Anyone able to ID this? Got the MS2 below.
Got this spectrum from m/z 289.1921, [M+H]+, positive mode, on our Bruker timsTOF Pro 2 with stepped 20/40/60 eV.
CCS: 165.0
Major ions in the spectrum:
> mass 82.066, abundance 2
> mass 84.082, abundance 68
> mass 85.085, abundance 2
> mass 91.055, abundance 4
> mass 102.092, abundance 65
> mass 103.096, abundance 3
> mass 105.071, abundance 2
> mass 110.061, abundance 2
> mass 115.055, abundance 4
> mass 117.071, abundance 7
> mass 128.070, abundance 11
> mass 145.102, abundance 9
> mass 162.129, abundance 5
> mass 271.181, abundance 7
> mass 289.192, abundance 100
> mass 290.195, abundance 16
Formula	C17H24N2O2
Smiles	O=C(NCCC1Cc2ccccc2C1)N1CCCC(O)C1
